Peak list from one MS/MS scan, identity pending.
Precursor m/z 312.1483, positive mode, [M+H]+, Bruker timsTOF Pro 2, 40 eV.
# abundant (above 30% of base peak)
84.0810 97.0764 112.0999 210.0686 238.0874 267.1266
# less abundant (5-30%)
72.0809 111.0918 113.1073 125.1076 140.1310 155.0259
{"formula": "C15H22ClN3O2", "name": "2-{4-[2-(4-chlorophenoxy)ethyl]piperazin-1-yl}propanamide", "smiles": "CC(C(N)=O)N1CCN(CCOc2ccc(Cl)cc2)CC1"}
